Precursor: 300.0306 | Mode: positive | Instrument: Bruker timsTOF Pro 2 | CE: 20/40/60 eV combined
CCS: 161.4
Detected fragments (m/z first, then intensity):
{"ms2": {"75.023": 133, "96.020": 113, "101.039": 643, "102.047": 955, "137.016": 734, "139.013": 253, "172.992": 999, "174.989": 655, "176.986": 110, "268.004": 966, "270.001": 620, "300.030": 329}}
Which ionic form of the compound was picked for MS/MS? [M+H]+
Neutral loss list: CH4O (methanol) to 268.004
Empirical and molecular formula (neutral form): C12H11Cl2N3O2
Enter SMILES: COC(=O)c1ncn(CCc2cccc(Cl)c2Cl)n1
